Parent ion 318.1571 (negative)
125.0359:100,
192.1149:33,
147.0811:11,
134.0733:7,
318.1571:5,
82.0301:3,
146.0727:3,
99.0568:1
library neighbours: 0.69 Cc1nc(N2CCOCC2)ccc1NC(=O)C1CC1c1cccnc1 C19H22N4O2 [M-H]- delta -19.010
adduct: [M-H]-
formula: C15H21N5O3
fragments: 192.1149 C10H14N3O-; 134.0733 C7H8N3-; 125.0359 C5H5N2O2-
groups: amide, urea, pyridine, morpholine
smiles: Cc1nc(N2CCOCC2)ccc1NC(=O)NC1(C(N)=O)CC1
name: 1-({[2-methyl-6-(morpholin-4-yl)pyridin-3-yl]carbamoyl}amino)cyclopropane-1-carboxamide
instrument: Bruker timsTOF Pro 2
collision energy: stepped 20/40/60 eV
ccs: 184.5
